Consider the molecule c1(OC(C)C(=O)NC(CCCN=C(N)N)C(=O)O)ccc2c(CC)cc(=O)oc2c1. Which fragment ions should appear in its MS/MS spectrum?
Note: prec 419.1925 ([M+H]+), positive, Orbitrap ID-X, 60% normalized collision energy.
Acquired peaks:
LARGE [over 30%]: 70.0647 / 171.0886 / 191.0697 / 217.0855
MEDIUM [5 to 30%]: 44.0493 / 59.0474 / 71.0488 / 73.0630 / 86.0709 / 87.0787 / 95.0599 / 100.0864 / 112.0864 / 116.0702 / 126.0909 / 127.0988 / 142.0857 / 161.0960 / 189.0540 / 189.0903
